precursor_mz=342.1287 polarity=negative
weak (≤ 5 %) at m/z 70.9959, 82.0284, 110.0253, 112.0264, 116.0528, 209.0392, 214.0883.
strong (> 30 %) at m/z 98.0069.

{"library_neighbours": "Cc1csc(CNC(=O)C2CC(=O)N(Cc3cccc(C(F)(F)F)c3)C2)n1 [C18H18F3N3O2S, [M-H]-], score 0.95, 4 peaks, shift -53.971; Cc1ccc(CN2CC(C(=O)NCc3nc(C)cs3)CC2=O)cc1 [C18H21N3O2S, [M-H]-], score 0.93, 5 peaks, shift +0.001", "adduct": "[M-H]-", "candidate_formulas": "C18H21N3O2S (+1.5 ppm), C17H26ClNO2S (-3.8 ppm), C15H20ClF2N5 (-4.5 ppm), C10H17F4N7O2 (-5.9 ppm), C10H19F6N3O3 (+8.5 ppm); 60 CHNOPSFCl formulas within 10 ppm", "formula": "C18H21N3O2S", "fragments": "98.0069 C4H4NS-", "smiles": "Cc1csc(CNC(=O)C2CC(=O)N(CCc3ccccc3)C2)n1", "instrument": "Bruker timsTOF Pro 2", "collision_energy": "60 eV", "ccs": "189.4"}
